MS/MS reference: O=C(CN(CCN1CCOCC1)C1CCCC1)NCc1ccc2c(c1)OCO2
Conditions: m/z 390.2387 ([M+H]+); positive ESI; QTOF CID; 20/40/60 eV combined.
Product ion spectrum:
short, 0-5% at m/z 303.171 [C17H23N2O3+] / 84.081 [C5H10N+].
medium, 5-30% at m/z 70.065 [C4H8N+].
tall, 30-100% at m/z 114.092 [C6H12NO+] / 390.240 [C21H32N3O4+] / 135.045 [C8H7O2+].
CCS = 195.3
